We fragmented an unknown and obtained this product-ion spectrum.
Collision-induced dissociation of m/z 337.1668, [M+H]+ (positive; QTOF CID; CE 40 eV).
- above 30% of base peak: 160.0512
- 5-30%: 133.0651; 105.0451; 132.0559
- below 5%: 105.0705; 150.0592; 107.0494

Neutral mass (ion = [M+H]+): 337.1668 - 1.0073 = 336.1595 Da.
Accurate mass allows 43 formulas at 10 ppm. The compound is C19H20N4O2 (+2.7 ppm, 12 rings plus double bonds).
Diagnostic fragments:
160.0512 C8H6N3O+, loss of C11H15NO
133.0651 C9H9O+, loss of C10H12N4O
132.0559 C7H6N3+, loss of C12H15NO2
These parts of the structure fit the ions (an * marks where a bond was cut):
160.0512 *C(=O)c1c(C)nn2cccnc12
132.0559 *c1c(C)nn2cccnc12
What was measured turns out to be c1(C2CC2NC(=O)c2c(C)nn3cccnc23)ccc(OCC)cc1, i.e. C19H20N4O2.
